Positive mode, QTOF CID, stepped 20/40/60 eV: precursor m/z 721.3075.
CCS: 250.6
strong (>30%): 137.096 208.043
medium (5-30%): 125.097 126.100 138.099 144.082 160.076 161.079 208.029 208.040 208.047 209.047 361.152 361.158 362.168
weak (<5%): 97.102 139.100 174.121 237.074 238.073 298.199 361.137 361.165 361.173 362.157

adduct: [2M+H]+
formula: C19H24N2O3S
smiles: Cc1c(S(=O)(=O)N2CC3(CCCO3)C2C2CC2)c2ccccc2n1C
